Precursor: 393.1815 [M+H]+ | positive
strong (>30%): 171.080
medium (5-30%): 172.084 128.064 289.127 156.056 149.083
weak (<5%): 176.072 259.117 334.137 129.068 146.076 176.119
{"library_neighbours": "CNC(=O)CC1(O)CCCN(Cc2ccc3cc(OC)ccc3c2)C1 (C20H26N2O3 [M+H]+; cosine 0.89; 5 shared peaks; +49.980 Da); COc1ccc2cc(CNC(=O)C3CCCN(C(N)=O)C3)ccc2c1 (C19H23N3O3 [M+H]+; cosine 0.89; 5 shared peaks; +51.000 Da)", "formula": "C23H24N2O4", "smiles": "c1ccccc1OCC(=O)NCC(=O)N(C)Cc1ccc2cc(OC)ccc2c1", "instrument": "Bruker timsTOF Pro 2", "collision_energy": "stepped 20/40/60 eV", "ccs": "280.1"}
